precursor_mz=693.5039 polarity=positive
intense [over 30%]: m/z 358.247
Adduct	[2M+Na]+
Neutral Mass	335.2573
Formula	C19H33N3O2
Fragments	358.247 C19H33N3NaO2+
Instrument	Bruker timsTOF Pro 2
Collision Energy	60 eV
Ccs	285.3
